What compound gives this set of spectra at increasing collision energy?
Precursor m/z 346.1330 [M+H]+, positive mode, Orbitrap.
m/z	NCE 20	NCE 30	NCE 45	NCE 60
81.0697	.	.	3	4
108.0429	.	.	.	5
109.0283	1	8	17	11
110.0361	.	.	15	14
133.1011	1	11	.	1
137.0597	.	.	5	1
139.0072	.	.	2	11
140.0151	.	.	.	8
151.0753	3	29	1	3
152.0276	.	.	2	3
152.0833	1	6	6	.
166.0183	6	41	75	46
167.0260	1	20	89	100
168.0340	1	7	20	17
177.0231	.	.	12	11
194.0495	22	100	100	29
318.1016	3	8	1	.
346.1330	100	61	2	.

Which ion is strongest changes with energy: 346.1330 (C16H20N5O2S+) at the low end, 167.0260 (C5H5N5S+) at the high end.
Top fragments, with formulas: 194.0495 C7H8N5S+; 177.0231 C7H5N4S+; 168.0340 C5H6N5S+; 167.0260 C5H5N5S+; 166.0183 C5H4N5S+; 151.0753 C9H11O2+; 133.1011 C10H13+; 110.0361 C6H6O2+. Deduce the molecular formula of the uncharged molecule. C16H19N5O2S. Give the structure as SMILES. CCCOc1ccc(OCCSc2nc3ncnc(N)c3[nH]2)cc1. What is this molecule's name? 8-{[2-(4-propoxyphenoxy)ethyl]sulfanyl}-9H-purin-6-amine.
